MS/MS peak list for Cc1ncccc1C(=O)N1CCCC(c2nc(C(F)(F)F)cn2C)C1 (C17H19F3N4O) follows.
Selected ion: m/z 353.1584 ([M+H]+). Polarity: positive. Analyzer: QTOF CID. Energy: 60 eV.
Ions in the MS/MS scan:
[65.039,8.7] C5H5+
[92.050,100.0] C6H6N+
[120.045,14.6] C7H6NO+
[205.095,2.3] C9H12F3N2+
